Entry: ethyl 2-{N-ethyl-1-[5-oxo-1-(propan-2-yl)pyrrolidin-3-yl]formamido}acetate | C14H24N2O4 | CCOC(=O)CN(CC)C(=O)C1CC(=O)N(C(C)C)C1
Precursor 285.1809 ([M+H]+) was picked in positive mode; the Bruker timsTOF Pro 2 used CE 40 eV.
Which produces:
mass=72.081, height=0.442 <C4H10N+>; mass=84.045, height=1.000 <C4H6NO+>; mass=112.076, height=0.211 <C6H10NO+>; mass=132.103, height=0.423 <C6H14NO2+>; mass=140.071, height=0.255 <C7H10NO2+>; mass=169.099, height=0.098 <C8H13N2O2+>; mass=186.076, height=0.114 <C8H12NO4+>; mass=214.107, height=0.175 <C10H16NO4+>
CCS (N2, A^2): 168.0
